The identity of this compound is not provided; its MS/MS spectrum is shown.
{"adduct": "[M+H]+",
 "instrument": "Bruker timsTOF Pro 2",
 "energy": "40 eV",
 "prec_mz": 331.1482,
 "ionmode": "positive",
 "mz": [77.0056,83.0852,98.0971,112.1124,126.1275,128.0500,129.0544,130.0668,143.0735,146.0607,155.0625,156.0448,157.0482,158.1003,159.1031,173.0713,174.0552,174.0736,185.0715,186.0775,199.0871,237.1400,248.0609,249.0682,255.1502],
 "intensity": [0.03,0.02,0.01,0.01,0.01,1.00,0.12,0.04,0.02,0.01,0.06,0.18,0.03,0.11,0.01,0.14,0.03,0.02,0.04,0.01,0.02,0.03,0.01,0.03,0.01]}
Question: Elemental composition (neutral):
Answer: C18H22N2O2S
Question: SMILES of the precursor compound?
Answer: CCC1(CC)CN(C(=O)c2ccc3ccccc3n2)CCS1=O
Question: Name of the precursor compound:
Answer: 2,2-diethyl-4-(quinoline-2-carbonyl)-1lambda4-thiomorpholin-1-one
